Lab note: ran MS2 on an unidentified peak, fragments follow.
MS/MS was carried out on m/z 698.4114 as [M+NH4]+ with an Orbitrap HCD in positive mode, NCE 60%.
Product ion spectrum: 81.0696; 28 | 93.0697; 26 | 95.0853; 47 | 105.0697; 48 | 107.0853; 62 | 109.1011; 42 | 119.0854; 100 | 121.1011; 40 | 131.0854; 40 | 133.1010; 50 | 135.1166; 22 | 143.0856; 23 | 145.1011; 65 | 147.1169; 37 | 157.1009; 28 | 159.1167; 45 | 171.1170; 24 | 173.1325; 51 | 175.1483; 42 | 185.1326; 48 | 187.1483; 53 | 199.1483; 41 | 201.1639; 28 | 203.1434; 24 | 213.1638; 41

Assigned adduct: [M+NH4]+. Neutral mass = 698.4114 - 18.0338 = 680.3776 Da.
Candidate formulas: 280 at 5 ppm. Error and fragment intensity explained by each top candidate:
C43H53ClF4 +0.6 ppm, 100%
C36H56O12 +0.6 ppm, 100%
C37H60O7S2 -0.7 ppm, 100%
Coverage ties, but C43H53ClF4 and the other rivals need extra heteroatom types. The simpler C36H56O12 is right (+0.6 ppm; RDBE 9).
Key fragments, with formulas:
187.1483 C14H19+, loss of C22H41NO12
185.1326 C14H17+, loss of C22H43NO12
173.1325 C13H17+, loss of C23H43NO12
145.1011 C11H13+, loss of C25H47NO12
133.1010 C10H13+, loss of C26H47NO12
119.0854 C9H11+, loss of C27H49NO12
107.0853 C8H11+, loss of C28H49NO12
Result: Suavissimoside R1 | C36H56O12 | CC1CCC2(C(=O)OC3OC(CO)C(O)C(O)C3O)CCC3(C)C(=CCC4C5(C)CC(O)C(O)C(C)(C(=O)O)C5CCC43C)C2C1(C)O
What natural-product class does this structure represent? Terpenoids > Triterpenoids > Ursane and Taraxastane triterpenoids
